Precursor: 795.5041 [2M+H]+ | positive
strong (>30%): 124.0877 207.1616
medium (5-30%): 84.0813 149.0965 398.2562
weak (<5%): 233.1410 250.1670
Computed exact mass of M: 397.2478. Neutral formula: C22H31N5O2. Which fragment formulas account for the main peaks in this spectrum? 207.1616 C11H19N4+; 124.0877 C6H10N3+; 84.0813 C5H10N+. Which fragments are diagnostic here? 84.0813 = tetrahydropyridinium (piperidine type). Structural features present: urea; benzene ring; piperidine. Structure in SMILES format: CCOc1cc(C)ccc1CNC(=O)N1CCCCC1c1nnc2n1CCCC2. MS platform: Bruker timsTOF Pro 2. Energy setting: 60 eV. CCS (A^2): 280.1.
